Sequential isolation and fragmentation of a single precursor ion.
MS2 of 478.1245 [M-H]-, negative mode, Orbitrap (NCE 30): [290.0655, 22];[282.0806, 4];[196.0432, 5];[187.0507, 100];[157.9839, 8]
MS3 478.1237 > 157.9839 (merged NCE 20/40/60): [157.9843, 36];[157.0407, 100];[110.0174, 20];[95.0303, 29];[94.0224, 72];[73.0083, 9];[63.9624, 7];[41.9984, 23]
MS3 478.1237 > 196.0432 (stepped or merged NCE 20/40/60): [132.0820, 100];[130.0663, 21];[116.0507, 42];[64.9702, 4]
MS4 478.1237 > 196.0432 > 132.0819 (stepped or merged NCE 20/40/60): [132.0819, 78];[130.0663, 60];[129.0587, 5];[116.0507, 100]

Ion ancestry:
C25H21FN3O4S- -(C16H11FN2O2)-> C9H10NO2S- -(O2S)-> C9H10N-
Q: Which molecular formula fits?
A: C25H22FN3O4S
Q: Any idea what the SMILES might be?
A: O=S(=O)(c1ccc(F)c(C(=O)Nc2ccc3c(c2)CCC(=O)N3)c1)N1c2ccccc2CC1C
